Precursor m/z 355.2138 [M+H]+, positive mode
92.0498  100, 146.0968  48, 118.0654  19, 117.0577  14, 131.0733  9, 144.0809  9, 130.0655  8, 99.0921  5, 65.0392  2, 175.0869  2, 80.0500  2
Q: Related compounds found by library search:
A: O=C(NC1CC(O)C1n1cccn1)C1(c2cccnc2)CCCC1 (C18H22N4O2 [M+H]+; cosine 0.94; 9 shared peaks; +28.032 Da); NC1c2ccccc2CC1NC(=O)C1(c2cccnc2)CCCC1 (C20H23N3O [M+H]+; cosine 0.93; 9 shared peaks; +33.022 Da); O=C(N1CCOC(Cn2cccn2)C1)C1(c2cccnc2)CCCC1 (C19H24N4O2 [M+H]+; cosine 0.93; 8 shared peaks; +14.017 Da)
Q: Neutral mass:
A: 354.2056
Q: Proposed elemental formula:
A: C20H26N4O2
Q: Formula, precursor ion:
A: C20H27N4O2+
Q: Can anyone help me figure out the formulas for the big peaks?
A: 146.0968 C10H12N+; 131.0733 C9H9N+; 118.0654 C8H8N+; 117.0577 C8H7N+; 92.0498 C6H6N+
Q: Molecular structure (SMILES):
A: Cc1cc(CN2CCN(C(=O)C3(c4cccnc4)CCCC3)CC2)no1
Q: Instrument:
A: Bruker timsTOF Pro 2
Q: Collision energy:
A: 60 eV
Q: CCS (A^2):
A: 181.3
